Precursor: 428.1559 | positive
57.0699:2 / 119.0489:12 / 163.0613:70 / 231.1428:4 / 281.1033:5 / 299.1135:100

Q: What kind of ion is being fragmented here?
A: [M+H]+
Q: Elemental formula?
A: C20H21N5O6
Q: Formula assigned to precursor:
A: C20H22N5O6+
Q: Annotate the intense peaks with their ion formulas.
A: 281.1033 C15H13N4O2+, 163.0613 C7H7N4O+, 119.0489 C8H7O+
Q: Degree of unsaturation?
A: 13
Q: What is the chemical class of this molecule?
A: Organic acids and derivatives > Carboxylic acids and derivatives > Amino acids, peptides, and analogues
Q: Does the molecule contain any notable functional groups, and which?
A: carboxylic acid, amide, benzene ring, pyrimidine
Q: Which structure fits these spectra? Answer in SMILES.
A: Nc1nc(=O)c2c(CCc3ccc(C(=O)NC(CCC(=O)O)C(=O)O)cc3)c[nH]c2[nH]1
Q: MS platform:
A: Orbitrap ID-X
Q: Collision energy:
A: NCE 30
